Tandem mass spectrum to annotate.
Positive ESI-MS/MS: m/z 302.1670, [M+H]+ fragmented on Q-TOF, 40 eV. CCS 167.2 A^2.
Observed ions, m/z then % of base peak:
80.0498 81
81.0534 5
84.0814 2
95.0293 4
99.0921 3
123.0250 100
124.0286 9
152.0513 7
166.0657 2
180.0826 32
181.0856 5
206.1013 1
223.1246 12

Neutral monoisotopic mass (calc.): 301.1590
Ion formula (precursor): C17H21FN3O+
Major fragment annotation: 223.1246 C12H16FN2O+, 180.0826 C10H11FNO+, 152.0513 C8H7FNO+, 123.0250 C7H4FO+, 80.0498 C5H6N+
Q: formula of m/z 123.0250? C7H4FO+
Loss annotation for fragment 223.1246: C5H5N
Q: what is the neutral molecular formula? C17H20FN3O
Sum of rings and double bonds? 9
Does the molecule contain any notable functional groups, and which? amide; tertiary amine; benzene ring; aryl fluoride
Molecular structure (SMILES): O=C(c1ccccc1F)N1CCCN(Cc2cc[nH]c2)CC1
